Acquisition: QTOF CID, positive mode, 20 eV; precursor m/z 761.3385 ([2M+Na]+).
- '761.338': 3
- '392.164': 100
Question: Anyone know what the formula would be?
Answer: C22H24FNO3
Question: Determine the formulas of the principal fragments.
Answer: 392.164 C22H24FNNaO3+
Question: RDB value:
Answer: 11
